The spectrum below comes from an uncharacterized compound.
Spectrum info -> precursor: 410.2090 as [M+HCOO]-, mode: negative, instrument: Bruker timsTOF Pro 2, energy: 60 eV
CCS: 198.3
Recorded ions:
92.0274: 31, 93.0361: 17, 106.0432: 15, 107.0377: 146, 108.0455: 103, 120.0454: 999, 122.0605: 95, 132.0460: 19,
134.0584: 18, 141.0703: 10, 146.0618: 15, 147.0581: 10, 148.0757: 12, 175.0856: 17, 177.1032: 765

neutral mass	365.2103
precursor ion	C23H28N3O4-
fragments	177.1032 C10H13N2O-; 122.0605 C7H8NO-; 120.0454 C7H6NO-; 108.0455 C6H6NO-; 107.0377 C6H5NO-
formula	C22H27N3O2
rdbe	11
groups	phenol, aniline nitrogen, urea, benzene ring, piperazine
smiles	O=C(NCC1CC(c2ccccc2)C1)N1CCN(c2cccc(O)c2)CC1
